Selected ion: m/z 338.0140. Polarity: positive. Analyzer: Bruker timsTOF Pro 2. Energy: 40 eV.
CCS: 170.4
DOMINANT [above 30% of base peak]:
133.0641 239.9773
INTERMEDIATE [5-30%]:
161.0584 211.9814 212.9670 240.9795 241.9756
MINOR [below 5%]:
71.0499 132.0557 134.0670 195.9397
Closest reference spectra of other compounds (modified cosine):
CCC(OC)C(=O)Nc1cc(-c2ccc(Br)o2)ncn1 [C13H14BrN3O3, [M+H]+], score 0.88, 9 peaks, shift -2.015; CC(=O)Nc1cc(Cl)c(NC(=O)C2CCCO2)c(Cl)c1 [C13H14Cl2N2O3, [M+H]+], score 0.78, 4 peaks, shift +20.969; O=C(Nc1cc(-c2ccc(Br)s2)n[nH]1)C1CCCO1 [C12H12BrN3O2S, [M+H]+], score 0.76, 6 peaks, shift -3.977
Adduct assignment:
[M+H]+
Predicted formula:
C13H12BrN3O3
Interpreted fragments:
239.9773 C8H7BrN3O+, 211.9814 C7H7BrN3+, 132.0557 C7H6N3+
Double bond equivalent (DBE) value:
9
Structure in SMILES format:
O=C(Nc1cc(-c2ccc(Br)o2)ncn1)C1CCCO1
